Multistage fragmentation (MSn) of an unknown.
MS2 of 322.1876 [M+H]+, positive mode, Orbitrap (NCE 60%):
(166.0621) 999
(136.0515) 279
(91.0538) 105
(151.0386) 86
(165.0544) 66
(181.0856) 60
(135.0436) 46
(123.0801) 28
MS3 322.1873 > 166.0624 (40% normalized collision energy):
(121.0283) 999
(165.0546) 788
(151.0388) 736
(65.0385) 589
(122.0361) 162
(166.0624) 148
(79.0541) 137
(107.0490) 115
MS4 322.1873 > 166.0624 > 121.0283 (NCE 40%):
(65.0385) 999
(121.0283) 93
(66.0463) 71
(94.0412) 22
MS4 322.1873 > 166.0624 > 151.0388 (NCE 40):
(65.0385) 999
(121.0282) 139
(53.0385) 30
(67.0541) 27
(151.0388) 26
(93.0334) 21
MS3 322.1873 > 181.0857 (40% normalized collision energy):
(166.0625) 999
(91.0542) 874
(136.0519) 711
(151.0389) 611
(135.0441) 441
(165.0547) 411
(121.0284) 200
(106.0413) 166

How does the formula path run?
C15H24N5O3+ -(C6H14N5)-> C9H10O3+ -(C2H5O)-> C7H5O2+
C15H24N5O3+ -(C6H14N5)-> C9H10O3+ -(CH3)-> C8H7O3+
C15H24N5O3+ -(C5H11N5)-> C10H13O3+
Molecular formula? C15H23N5O3
Elucidated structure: n1nnn(CCCC)c1NCc1ccc(OC)c(OC)c1OC
